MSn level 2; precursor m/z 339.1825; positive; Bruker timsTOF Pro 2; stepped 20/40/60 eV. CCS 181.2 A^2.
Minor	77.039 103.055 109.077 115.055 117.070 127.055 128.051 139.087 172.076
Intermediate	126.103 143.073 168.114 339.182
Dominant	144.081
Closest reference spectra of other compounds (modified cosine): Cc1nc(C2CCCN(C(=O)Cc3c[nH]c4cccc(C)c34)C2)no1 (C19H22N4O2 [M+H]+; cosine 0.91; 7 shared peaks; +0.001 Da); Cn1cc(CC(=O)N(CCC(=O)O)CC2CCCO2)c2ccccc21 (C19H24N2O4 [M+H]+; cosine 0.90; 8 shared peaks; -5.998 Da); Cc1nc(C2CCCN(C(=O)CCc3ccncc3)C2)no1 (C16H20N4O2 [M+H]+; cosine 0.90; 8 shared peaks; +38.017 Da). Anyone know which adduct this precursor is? [M+H]+. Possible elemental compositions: C10H24FN8O2P (+2.5 ppm), C19H22N4O2 (+2.8 ppm), C15H30O6S (-3.2 ppm), C11H26N6O4S (+4.7 ppm), C12H27FN6S2 (+8.7 ppm); 37 CHNOPSFCl formulas within 10 ppm. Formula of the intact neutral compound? C19H22N4O2. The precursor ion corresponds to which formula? C19H23N4O2+. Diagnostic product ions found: 77.039 = phenyl. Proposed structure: Cc1nc(C2CCCN(C(=O)Cc3cn(C)c4ccccc34)C2)no1.
